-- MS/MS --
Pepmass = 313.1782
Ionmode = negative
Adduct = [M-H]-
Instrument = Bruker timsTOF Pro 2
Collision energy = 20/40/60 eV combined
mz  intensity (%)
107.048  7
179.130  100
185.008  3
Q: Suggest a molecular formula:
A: C16H22N6O
Q: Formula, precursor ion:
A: C16H21N6O-
Q: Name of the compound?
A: 4-ethyl-3-(1H-imidazol-2-yl)-N-(4-methylpyridin-3-yl)piperazine-1-carboxamide
Q: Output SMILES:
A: CCN1CCN(C(=O)Nc2cnccc2C)CC1c1ncc[nH]1
